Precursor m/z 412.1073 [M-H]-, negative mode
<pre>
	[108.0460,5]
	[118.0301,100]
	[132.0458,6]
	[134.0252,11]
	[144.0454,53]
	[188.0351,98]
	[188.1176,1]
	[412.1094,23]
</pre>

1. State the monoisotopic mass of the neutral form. 413.1142
2. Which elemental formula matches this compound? C21H20ClN3O4
3. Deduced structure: O=C1Nc2ccccc2OC1CC(=O)N1CCN(C(=O)c2cccc(Cl)c2)CC1
4. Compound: 2-{2-[4-(3-chlorobenzoyl)piperazin-1-yl]-2-oxoethyl}-3,4-dihydro-2H-1,4-benzoxazin-3-one
5. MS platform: Bruker timsTOF Pro 2
6. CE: stepped 20/40/60 eV
7. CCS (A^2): 197.4
